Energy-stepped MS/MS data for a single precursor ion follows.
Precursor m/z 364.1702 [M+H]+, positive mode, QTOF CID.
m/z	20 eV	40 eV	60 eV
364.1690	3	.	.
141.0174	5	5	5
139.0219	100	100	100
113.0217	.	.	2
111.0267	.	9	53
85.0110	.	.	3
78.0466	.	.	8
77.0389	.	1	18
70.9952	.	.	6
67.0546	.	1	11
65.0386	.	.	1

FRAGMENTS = 139.0219 C7H7OS+, 111.0267 C6H7S+, 77.0389 C6H5+, 67.0546 C5H7+
FORMULA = C18H25N3O3S
SMILES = c1(C(=O)NC(c2nc(C(C)C)no2)C2CCOCC2)cc(C)sc1C
